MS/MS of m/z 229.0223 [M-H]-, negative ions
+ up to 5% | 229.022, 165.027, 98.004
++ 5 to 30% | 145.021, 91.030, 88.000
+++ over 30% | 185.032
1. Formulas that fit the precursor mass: C14H8ClF (-1.2 ppm), C12H4F2N2O (+1.8 ppm), C9H5F3N2O2 (-3.2 ppm), C5H11ClN2O6 (-4.3 ppm); 9 CHNOPSFCl formulas within 5 ppm
2. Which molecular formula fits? C9H5F3N2O2
3. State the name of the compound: 2-(trifluoromethyl)imidazo[1,2-a]pyridine-3-carboxylic acid
4. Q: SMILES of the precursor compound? FC(F)(F)c1nc2ccccn2c1C(=O)O
5. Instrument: Orbitrap ID-X
6. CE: stepped or merged NCE 15/20/60
